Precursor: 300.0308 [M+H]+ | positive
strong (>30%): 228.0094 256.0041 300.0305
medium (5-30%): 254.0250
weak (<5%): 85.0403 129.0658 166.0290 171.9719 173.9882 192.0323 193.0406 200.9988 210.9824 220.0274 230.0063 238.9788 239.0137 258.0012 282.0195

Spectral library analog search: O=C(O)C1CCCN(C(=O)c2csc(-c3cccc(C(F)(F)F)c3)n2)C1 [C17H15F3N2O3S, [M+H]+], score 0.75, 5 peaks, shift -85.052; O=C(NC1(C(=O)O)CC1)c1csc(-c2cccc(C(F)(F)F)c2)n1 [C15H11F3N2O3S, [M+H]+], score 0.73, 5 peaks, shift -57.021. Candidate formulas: C9H12Cl2FN3O3 (-1.5 ppm), C12H11Cl2N3O2 (+2.3 ppm), C10H6F5NO4 (+6.1 ppm), C8H15ClN3O3PS (-8.4 ppm); 60 CHNOPSFCl formulas within 10 ppm. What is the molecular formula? C12H11Cl2N3O2. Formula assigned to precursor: C12H12Cl2N3O2+. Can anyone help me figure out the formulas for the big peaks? 256.0041 C10H8Cl2N3O+, 254.0250 C11H10Cl2N3+, 228.0094 C9H8Cl2N3+. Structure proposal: c1(Cl)ccc(-n2cc(NC(=O)C(C)O)cn2)c(Cl)c1. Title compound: N-[1-(2,4-dichlorophenyl)-1H-pyrazol-4-yl]-2-hydroxypropanamide. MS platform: Bruker timsTOF Pro 2. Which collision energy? 20 eV. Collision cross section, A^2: 168.7.
